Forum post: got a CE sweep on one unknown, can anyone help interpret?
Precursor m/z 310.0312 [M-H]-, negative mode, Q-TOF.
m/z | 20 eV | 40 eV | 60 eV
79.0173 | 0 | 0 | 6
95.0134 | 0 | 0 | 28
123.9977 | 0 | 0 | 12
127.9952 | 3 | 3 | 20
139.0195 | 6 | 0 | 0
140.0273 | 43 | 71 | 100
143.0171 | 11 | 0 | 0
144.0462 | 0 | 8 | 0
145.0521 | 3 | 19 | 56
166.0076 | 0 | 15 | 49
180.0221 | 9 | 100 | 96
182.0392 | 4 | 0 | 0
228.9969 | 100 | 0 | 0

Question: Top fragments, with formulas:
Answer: 180.0221 C9H7ClNO-; 166.0076 C8H5ClNO-; 145.0521 C9H7NO-; 143.0171 C6H7O2S-; 140.0273 C7H7ClN-
Question: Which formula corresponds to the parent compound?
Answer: C14H14ClNO3S
Question: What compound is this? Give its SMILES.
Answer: Cc1cc(Cl)ccc1NC(=O)CS(=O)c1ccoc1C
